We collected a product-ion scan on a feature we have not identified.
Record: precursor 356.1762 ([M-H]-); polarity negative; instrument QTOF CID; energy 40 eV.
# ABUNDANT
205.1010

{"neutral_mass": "357.1835", "formula": "C15H27N5O3S", "smiles": "Cc1c(CNC(=O)N2CCCCC2CCNS(C)(=O)=O)cnn1C"}
